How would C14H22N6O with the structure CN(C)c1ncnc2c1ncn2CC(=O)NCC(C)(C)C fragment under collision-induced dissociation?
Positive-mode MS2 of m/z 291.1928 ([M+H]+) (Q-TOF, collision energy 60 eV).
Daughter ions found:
productMz = np.array([164.0934,121.0519,120.0435,149.0721,135.0668,162.0778,134.0591,123.0673,108.0559,176.0932,94.0405,148.0649,177.1006,107.0482,120.0562,137.0827,81.0454,106.0403,93.0325,133.0514])
intensity = np.array([100,28,26,20,15,15,12,10,10,8,8,7,7,6,6,5,5,5,4,4])
CCS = 175.1
